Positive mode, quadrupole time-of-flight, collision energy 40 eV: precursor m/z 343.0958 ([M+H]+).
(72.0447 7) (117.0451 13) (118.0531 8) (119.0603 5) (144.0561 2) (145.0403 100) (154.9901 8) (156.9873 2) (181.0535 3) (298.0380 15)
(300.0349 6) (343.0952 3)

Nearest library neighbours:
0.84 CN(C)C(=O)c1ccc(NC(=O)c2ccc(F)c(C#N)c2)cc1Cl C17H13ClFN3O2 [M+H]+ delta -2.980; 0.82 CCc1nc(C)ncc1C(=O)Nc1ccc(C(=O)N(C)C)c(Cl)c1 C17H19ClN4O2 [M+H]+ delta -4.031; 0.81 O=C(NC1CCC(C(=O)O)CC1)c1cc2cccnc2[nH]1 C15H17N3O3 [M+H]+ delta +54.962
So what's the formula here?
C17H15ClN4O2
Which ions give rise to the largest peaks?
298.0380 C15H9ClN3O2+, 181.0535 C9H10ClN2+, 145.0403 C8H5N2O+, 119.0603 C7H7N2+, 118.0531 C7H6N2+, 117.0451 C7H5N2+, 72.0447 C3H6NO+
Which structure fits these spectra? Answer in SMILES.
CN(C)C(=O)c1ccc(NC(=O)c2ccc3nccn3c2)cc1Cl
